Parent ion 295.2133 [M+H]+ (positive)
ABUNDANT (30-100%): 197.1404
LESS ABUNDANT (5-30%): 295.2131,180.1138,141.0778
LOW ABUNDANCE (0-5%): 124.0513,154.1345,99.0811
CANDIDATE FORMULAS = C8H26N10S (-0.8 ppm), C15H26N4O2 (+1.5 ppm), C12H27FN4O3 (-2.4 ppm), C8H23FN10O (+6.8 ppm), C12H30N4O2S (-9.9 ppm); 10 CHNOPSFCl formulas within 10 ppm
FORMULA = C15H26N4O2
SMILES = CCC(C)n1nc(NC(=O)NC2(C)CCOCC2)cc1C
NAME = 3-[1-(butan-2-yl)-5-methyl-1H-pyrazol-3-yl]-1-(4-methyloxan-4-yl)urea
INSTRUMENT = Bruker timsTOF Pro 2
COLLISION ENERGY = 20 eV
CCS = 177.1
